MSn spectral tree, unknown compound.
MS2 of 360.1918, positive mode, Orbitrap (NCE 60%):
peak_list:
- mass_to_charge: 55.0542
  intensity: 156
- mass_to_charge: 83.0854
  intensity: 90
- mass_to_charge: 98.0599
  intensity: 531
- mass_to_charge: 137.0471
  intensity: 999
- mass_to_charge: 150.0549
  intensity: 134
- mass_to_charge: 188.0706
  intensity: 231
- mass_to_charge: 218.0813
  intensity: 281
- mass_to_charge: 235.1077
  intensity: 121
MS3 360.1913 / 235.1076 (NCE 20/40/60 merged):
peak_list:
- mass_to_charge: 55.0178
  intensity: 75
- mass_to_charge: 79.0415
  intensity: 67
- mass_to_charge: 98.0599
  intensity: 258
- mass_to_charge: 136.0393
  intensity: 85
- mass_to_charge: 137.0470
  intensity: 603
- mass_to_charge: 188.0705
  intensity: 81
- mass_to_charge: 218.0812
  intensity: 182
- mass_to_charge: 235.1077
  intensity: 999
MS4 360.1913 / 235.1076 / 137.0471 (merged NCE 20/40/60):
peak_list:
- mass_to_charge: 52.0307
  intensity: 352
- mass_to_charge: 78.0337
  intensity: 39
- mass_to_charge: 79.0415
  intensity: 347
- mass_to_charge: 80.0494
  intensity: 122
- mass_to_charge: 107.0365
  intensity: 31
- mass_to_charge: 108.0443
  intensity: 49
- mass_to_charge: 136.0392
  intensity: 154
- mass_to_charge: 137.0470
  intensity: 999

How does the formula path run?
C19H26N3O4+, minus C7H11NO gives C12H15N2O3+, minus C5H8NO gives C7H7NO2+
In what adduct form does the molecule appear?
[M+H]+
Elemental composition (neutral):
C19H25N3O4
Annotated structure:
O=C(NCC1CC(=O)N(c2ccc3c(c2)OCO3)C1)NC1CCCCC1
